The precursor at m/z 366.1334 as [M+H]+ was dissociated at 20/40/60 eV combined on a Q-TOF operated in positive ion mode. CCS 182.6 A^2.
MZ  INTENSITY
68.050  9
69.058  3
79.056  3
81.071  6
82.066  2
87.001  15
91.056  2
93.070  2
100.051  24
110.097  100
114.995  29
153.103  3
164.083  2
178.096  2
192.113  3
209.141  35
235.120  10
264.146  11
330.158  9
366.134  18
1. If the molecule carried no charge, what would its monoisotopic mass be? 365.1255
2. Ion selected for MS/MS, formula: C16H21ClN5O3+
3. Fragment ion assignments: 330.158 C16H20N5O3+, 264.146 C12H18N5O2+, 235.120 C11H15N4O2+, 209.141 C10H17N4O+, 114.995 C5H4ClO+, 110.097 C7H12N+, 100.051 C3H6N3O+, 87.001 C4H4Cl+
4. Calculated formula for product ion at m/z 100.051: C3H6N3O+
5. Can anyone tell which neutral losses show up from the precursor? ClH (hydrogen chloride) to 330.158
6. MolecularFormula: C16H20ClN5O3
7. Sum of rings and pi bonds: 9
8. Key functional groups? urea, pyrrolidine, furan, aryl chloride
9. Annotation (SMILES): Cn1c(C2C(C3CC3)CCN2C(=O)NCc2ccc(Cl)o2)n[nH]c1=O
